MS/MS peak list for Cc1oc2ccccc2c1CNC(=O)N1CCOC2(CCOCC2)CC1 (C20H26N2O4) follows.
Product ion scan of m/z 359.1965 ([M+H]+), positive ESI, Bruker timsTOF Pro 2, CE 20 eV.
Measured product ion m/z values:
major: 198.113 [C10H16NO3+], 222.077, 227.139 [C11H19N2O3+] | moderate: 74.060 [C3H8NO+], 93.070 [C7H9+], 100.040 [C4H6NO2+], 129.066 [C5H9N2O2+], 131.081 [C5H11N2O2+], 145.065 [C10H9O+], 168.101 [C9H14NO2+], 172.134 [C9H18NO2+], 215.139 [C10H19N2O3+], 359.197 [C20H27N2O4+] | minor: 117.066 [C4H9N2O2+], 180.102 [C10H14NO2+]
